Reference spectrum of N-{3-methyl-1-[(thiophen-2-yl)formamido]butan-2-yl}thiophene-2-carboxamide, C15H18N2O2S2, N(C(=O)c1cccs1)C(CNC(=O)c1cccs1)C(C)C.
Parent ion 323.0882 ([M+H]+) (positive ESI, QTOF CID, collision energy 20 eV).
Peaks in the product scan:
ions <- data.frame(moz = c(195.0958, 196.0796, 110.9904, 323.0890, 305.0784, 140.0169, 86.0971),
  rel_int = c(1000, 438, 320, 170, 102, 70, 37),
  annotation = c("C10H15N2S+", "C10H14NOS+", "C5H3OS+", "C15H19N2O2S2+", "C15H17N2OS2+", "C6H6NOS+", "C5H12N+"))
